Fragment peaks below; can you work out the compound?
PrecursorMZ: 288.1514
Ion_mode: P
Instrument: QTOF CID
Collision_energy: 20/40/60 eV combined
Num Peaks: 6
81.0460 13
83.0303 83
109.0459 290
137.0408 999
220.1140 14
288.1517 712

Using [M+H]+, the arithmetic 288.1514 - 1.0073 gives 287.1441 Da for M.
16 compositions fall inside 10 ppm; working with C16H18FN3O (+2.6 ppm; RDBE 9).
Consistent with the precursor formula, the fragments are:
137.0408 C8H6FO+, loss of C8H13N3
109.0459 C7H6F+, loss of C9H13N3O; fluorobenzyl
The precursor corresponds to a C16H18FN3O species with structure Cc1ccc(F)c(C(=O)N2CCC(c3cn[nH]c3)CC2)c1.
